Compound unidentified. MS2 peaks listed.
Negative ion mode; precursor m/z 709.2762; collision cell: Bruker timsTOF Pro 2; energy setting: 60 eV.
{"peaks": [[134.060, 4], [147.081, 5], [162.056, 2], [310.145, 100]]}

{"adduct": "[2M-H]-", "neutral_mass": "355.1420", "fragments": "310.145 C19H20NO3-; 147.081 C10H11O-; 134.060 C8H8NO-", "formula": "C20H21NO5", "smiles": "COc1cccc(C(NC(=O)c2cccc(C3CCOC3)c2)C(=O)O)c1"}
